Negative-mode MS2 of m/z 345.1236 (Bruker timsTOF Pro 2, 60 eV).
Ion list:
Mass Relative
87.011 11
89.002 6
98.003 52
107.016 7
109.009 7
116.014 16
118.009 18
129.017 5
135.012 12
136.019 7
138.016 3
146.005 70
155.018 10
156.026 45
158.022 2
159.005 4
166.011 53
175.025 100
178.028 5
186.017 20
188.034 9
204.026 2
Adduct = [M-H]-
Neutral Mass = 346.1304
Precursor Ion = C16H17F4N2O2-
Fragments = 186.017 C8H3F3NO-; 166.011 C8H2F2NO-; 118.009 C7HFN-; 116.014 C7H2NO-; 87.011 C6HN-
Formula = C16H18F4N2O2
Rdbe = 7
Groups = amide; benzene ring; piperidine; trifluoromethyl; aryl fluoride
Smiles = CCC(=O)N1CCCCC1C(=O)Nc1cc(C(F)(F)F)ccc1F
